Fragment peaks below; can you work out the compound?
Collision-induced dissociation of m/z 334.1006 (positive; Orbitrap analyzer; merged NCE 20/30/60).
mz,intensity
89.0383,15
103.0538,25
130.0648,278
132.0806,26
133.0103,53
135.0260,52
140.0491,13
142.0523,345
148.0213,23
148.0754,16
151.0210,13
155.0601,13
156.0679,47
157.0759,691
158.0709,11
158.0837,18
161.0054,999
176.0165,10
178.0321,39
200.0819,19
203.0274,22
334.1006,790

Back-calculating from [M+H]+, 334.1006 - 1.0073 yields a neutral mass of 333.0933 Da.
Elemental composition C19H15N3OS (-0.8 ppm, RDBE 14), picked from 36 formulas within 5 ppm.
My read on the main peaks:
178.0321 C9H8NOS+, loss of C10H8N2
161.0054 C9H5OS+, loss of C10H11N3
157.0759 C10H9N2+, loss of C9H7NOS
156.0679 C10H8N2+, loss of C9H8NOS
142.0523 C9H6N2+, loss of C10H10NOS
135.0260 C8H7S+, loss of C11H9N3O
133.0103 C8H5S+, loss of C11H11N3O
130.0648 C9H8N+, loss of C10H8N2OS; indolylmethyl (quinolinium)
Matched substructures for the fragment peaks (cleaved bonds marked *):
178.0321 *NC(=O)c1csc2ccccc12
161.0054 *C(=O)c1csc2ccccc12
157.0759 *N=Cc1c(C)[nH]c2ccccc12
156.0679 *N=Cc1c(C)[nH]c2ccccc12
Thus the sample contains N'-[(2-methyl-1H-indol-3-yl)methylene]-1-benzothiophene-3-carbohydrazide (C19H15N3OS), drawn as Cc1[nH]c2ccccc2c1C=NNC(=O)c1csc2ccccc12.
